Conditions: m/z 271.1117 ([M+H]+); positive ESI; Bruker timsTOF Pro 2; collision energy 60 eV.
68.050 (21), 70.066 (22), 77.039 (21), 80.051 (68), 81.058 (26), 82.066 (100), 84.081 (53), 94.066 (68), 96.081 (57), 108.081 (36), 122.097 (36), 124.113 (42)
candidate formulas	C12H18N2O3S (+2.3 ppm), C11H23ClO3S (-4.5 ppm), C12H18F4S (-7.8 ppm), C11H21Cl2FN2 (-8.0 ppm); 27 CHNOPSFCl formulas within 10 ppm
formula	C12H18N2O3S
fragments	94.066 C6H8N+, 82.066 C5H8N+, 80.051 C5H6N+
groups	tertiary amine, sulfonamide, piperidine, furan
name	N-[1-(prop-2-en-1-yl)piperidin-4-yl]furan-2-sulfonamide
smiles	O=S(=O)(NC1CCN(CC=C)CC1)c1ccco1
